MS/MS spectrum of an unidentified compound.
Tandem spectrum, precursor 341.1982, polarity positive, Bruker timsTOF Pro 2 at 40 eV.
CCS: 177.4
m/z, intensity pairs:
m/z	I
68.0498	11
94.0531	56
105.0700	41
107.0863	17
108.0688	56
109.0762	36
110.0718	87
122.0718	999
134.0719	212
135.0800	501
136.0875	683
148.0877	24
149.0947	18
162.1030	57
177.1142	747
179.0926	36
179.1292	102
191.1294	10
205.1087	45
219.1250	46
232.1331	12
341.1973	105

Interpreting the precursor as [M+H]+ gives M = 341.1982 - 1.0073, i.e. 340.1909 Da.
Taking C19H24N4O2 from the 36 candidates at 10 ppm (+2.9 ppm error, RDBE 10).
Product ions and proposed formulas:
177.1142 C9H13N4+, loss of C10H12O2
136.0875 C7H10N3+, loss of C12H15NO2
135.0800 C9H11O+, loss of C10H14N4O
134.0719 C7H8N3+, loss of C12H17NO2
122.0718 C6H8N3+, loss of C13H17NO2
Observed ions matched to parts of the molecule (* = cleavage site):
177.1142 *N1CCN(c2cc(C)ncn2)CC1
135.0800 *COc1cc(C)cc(C)c1
Result: 2-(3,5-dimethylphenoxy)-1-[4-(6-methylpyrimidin-4-yl)piperazin-1-yl]ethan-1-one | C19H24N4O2 | Cc1cc(C)cc(OCC(=O)N2CCN(c3cc(C)ncn3)CC2)c1
